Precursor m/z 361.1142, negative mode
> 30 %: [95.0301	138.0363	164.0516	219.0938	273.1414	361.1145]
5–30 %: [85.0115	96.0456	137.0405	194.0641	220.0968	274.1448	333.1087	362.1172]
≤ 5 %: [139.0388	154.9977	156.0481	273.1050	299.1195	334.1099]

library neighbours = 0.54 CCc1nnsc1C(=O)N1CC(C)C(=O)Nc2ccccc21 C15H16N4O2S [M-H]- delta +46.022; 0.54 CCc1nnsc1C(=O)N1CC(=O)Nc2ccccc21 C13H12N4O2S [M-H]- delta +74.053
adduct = [M-H]-
formula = C17H19FN4O2S
fragments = 219.0938 C12H12FN2O-, 164.0516 C9H7FNO-, 138.0363 C7H5FNO-, 137.0405 C8H6FO-, 96.0456 C5H6NO-, 95.0301 C6H4F-
groups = amide, benzene ring, piperidine, aryl fluoride
name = N-[1-(4-ethyl-1,2,3-thiadiazole-5-carbonyl)piperidin-4-yl]-4-fluorobenzamide
smiles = CCc1nnsc1C(=O)N1CCC(NC(=O)c2ccc(F)cc2)CC1
instrument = Bruker timsTOF Pro 2
collision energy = 20/40/60 eV combined
ccs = 188.5
